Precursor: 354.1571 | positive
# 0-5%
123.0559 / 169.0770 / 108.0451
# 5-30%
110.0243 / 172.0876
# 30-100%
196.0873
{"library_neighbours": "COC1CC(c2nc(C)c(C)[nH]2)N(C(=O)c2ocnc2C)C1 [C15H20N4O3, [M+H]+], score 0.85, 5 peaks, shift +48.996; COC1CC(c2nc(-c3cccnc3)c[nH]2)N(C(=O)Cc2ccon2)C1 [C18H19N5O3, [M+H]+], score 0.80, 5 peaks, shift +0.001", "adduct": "[M+H]+", "formula": "C18H19N5O3", "smiles": "COC1CC(c2nc(-c3cccnc3)c[nH]2)N(C(=O)c2ocnc2C)C1", "instrument": "Bruker timsTOF Pro 2", "collision_energy": "40 eV", "ccs": "186.2"}
